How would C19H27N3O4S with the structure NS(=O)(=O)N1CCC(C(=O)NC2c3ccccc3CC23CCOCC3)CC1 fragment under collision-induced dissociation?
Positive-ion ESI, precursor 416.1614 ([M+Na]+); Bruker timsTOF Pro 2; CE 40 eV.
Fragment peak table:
Large:
337.1880 [C19H26N2NaO2+] / 416.1594
Medium:
170.0669 / 338.1982 [C19H27N2NaO2+]
Small:
128.0721 / 130.0626 [C7H9NNa+] / 156.0824 / 265.0525
Ion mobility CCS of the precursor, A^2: 190.8
